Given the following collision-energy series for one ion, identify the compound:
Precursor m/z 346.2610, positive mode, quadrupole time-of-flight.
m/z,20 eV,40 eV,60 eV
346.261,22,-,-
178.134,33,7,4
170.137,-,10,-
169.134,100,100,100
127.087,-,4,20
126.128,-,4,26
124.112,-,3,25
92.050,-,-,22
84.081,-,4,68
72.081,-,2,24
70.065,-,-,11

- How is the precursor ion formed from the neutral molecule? [M+H]+
- So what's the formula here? C19H31N5O
- Resolved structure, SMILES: c1cccnc1CN1CCN(C(=O)NCC(C)CN2CCCC2)CC1
